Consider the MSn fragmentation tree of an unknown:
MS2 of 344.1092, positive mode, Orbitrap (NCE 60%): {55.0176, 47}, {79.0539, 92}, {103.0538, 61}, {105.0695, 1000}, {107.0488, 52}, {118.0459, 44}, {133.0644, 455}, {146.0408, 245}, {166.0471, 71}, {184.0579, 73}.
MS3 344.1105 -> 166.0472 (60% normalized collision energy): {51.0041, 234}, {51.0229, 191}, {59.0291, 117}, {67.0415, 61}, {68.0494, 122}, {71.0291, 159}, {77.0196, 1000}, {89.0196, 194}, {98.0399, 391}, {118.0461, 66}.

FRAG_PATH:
C16H17F3NO4+ -(C10H10O3)-> C6H7F3NO+
1. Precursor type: [M+H]+
2. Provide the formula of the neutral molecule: C16H16F3NO4
3. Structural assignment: O=C(C1COc2ccccc2C1)N1CCC(C(=O)O)(C(F)(F)F)C1
